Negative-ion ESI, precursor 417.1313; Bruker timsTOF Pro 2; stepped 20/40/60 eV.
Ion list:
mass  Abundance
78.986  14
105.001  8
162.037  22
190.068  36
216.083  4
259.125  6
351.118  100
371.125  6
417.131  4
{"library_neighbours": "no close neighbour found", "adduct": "[M+HCOO]-", "formula": "C17H22F2N2O3S", "fragments": "351.118 C17H20FN2O3S-, 259.125 C15H16FN2O-, 162.037 C9H5FNO-, 105.001 C3H5O2S-, 78.986 CH3O2S-", "groups": "amide; sulfone; tertiary amine; benzene ring; aryl fluoride", "smiles": "Fc1cc(F)ccc1C1(C(=O)NCCN2CCS(=O)(=O)CC2)CCC1"}
